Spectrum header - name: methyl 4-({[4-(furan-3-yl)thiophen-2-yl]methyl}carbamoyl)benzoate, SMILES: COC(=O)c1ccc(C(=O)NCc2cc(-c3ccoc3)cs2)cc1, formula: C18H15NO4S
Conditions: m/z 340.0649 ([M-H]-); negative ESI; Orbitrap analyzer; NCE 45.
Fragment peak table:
peak 70.996 I=137
peak 121.029 I=248 (C7H5O2-)
peak 146.024 I=135 (C8H4NO2-)
peak 149.006 I=999 (C8H5OS-)
